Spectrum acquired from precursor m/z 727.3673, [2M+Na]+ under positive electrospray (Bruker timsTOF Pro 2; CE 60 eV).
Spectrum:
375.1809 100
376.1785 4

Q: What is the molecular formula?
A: C20H24N4O2
